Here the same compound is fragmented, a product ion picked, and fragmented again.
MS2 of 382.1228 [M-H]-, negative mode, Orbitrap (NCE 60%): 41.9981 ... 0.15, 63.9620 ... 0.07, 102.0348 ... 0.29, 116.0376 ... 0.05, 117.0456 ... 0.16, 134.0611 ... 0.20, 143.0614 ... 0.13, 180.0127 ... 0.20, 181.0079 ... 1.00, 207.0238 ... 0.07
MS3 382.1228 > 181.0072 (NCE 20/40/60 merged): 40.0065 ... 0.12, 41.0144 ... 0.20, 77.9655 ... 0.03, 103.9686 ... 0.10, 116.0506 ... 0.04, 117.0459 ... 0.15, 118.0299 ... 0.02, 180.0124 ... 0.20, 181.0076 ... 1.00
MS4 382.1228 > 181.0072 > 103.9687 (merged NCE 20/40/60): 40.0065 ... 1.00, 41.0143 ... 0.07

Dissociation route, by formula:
C20H20N3O3S- -(C13H15NO)-> C7H5N2O2S- -(C6H5)-> CN2O2S-
1. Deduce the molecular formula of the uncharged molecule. C20H21N3O3S
2. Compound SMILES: Cc1ccc(C(=O)N2CCC(N=C3NS(=O)(=O)c4ccccc43)CC2)cc1
